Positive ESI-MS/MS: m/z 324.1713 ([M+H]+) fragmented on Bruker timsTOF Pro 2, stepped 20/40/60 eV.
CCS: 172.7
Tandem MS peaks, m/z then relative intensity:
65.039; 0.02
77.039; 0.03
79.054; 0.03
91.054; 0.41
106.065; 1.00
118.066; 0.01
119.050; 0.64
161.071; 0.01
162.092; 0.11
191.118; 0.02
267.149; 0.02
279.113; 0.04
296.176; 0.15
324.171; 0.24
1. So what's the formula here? C19H21N3O2
2. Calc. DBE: 11
3. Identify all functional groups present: amide; lactam; tertiary amine; benzene ring
4. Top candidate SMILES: CN(C)C(=O)c1cccc(CN2CC(=O)Nc3ccccc3C2)c1
5. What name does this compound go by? N,N-dimethyl-3-[(2-oxo-2,3,4,5-tetrahydro-1H-1,4-benzodiazepin-4-yl)methyl]benzamide
